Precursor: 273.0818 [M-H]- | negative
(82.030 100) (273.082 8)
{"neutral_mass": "274.0888", "formula": "C13H14N4OS", "precursor_ion": "C13H13N4OS-", "fragments": "82.030 C4H4NO-", "smiles": "CCc1nc(NCc2nocc2C)c2ccsc2n1", "name": "2-ethyl-N-[(4-methyl-1,2-oxazol-3-yl)methyl]thieno[2,3-d]pyrimidin-4-amine", "instrument": "Bruker timsTOF Pro 2", "collision_energy": "20 eV", "ccs": "163.3"}
